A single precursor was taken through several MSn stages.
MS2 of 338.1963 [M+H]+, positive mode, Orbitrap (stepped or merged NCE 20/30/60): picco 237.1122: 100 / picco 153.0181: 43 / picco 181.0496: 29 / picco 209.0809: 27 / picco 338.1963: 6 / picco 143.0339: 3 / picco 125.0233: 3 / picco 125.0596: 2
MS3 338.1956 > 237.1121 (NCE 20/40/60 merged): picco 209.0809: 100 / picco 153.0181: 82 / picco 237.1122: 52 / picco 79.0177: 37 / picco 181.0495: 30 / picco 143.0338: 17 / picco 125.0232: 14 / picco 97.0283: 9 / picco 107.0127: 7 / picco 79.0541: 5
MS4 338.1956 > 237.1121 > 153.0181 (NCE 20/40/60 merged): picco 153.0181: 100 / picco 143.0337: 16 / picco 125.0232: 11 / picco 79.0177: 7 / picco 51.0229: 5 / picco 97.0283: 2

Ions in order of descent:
C18H28NO5+ -(C5H11NO)-> C13H17O4+
Neutral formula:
C18H27NO5
SMILES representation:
CCOc1cc(C(=O)NCC2CCCO2)cc(OCC)c1OCC
